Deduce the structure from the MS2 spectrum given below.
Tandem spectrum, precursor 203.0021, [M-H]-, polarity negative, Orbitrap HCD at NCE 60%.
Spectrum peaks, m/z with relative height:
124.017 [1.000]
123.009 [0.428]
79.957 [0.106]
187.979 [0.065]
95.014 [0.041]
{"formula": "C7H8O5S", "smiles": "COc1cc(S(=O)(=O)O)ccc1O", "name": "4-hydroxy-3-methoxybenzenesulfonic acid"}
